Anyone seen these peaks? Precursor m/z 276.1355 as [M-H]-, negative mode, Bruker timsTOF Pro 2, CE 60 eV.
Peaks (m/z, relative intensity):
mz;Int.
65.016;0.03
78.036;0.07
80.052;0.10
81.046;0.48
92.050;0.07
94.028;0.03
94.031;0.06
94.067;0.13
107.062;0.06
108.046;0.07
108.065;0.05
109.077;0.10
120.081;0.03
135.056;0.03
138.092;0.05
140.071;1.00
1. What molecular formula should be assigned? C14H19N3O3
2. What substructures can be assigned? carboxylic acid, amide, pyrazole
3. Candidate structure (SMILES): Cn1cc(CCC(=O)NC2CC(C(=O)O)C3CC23)cn1
